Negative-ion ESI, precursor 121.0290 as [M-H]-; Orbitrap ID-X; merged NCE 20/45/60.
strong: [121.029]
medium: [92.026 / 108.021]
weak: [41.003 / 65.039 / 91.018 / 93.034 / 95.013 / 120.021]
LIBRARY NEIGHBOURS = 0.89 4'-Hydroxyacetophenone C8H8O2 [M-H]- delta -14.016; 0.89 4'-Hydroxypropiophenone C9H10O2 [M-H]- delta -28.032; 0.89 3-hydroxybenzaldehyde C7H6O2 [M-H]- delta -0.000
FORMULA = C7H6O2
FRAGMENTS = 93.034 C6H5O-; 92.026 C6H4O-; 91.018 C6H3O-
CLASS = Organic oxygen compounds > Organooxygen compounds > Carbonyl compounds
SMILES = O=Cc1ccc(O)cc1
NAME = 4-hydroxybenzaldehyde
REPORTED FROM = Gastrodia elata, Vanilla planifolia, Zanthoxylum ailanthoides, Cinnamomum kotoense and 80 more
